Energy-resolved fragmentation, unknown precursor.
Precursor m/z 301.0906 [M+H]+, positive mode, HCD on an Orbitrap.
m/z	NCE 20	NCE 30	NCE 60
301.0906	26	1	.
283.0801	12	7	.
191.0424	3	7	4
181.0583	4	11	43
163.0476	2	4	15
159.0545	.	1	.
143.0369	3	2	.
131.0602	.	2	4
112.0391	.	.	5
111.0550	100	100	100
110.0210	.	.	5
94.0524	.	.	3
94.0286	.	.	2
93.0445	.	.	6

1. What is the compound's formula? C12H11F3N4O2
2. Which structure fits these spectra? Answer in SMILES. O=C(Cc1ccn(CC(F)(F)F)n1)Nc1ncccc1O
